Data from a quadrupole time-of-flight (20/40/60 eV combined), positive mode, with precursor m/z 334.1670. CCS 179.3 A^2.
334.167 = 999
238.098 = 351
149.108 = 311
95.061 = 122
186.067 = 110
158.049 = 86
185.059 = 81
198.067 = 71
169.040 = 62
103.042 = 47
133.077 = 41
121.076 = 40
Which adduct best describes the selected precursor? [M+H]+
Neutral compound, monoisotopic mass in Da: 333.1590
Which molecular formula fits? C19H19N5O
Major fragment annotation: 238.098 C14H12N3O+, 198.067 C11H8N3O+, 186.067 C10H8N3O+, 185.059 C10H7N3O+, 169.040 C10H5N2O+, 149.108 C9H13N2+, 103.042 C7H5N+, 95.061 C5H7N2+
Structure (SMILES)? Cn1nccc1C1CCCCN1c1ncnc2c1oc1ccccc12
